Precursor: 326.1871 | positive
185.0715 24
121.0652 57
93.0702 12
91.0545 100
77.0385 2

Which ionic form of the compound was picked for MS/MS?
[M+H]+
Formula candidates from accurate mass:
C12H23N9S (+0.3 ppm), C11H25ClFN7O (+1.6 ppm), C19H23N3O2 (+2.4 ppm), C14H21F2N7 (-8.7 ppm), C24H23N (-9.9 ppm); 28 CHNOPSFCl formulas within 10 ppm
Neutral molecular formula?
C19H23N3O2
Annotate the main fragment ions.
185.0715 C11H9N2O+; 121.0652 C8H9O+; 93.0702 C7H9+; 91.0545 C7H7+
Diagnostic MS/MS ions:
91.0545 = benzyl/tropylium, 77.0385 = phenyl
Which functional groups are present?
amide; methoxy; benzene ring; pyridine
What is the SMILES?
COc1ccccc1CN(C(=O)c1cc(N(C)C)ccn1)C1CC1
Which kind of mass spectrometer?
Bruker timsTOF Pro 2
Energy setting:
40 eV
Collision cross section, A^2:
177.3
